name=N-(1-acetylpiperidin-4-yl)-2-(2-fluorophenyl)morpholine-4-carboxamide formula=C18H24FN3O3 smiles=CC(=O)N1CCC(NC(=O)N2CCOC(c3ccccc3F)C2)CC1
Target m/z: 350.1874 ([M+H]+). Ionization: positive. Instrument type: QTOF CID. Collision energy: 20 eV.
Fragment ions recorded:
125.1078; 5
127.0868; 4
169.0977; 26
182.0982; 100
208.0776; 7
350.1873; 22
